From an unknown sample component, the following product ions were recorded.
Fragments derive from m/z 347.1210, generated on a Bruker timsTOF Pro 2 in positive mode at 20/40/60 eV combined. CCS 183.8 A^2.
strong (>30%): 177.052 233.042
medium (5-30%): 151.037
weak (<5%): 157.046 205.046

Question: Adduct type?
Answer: [M+H]+
Question: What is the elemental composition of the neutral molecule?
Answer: C18H16F2N2O3
Question: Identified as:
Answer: 1-[4-(2,4-difluorophenoxy)benzoyl]-1,4-diazepan-5-one
Question: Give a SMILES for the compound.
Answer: O=C1CCN(C(=O)c2ccc(Oc3ccc(F)cc3F)cc2)CCN1
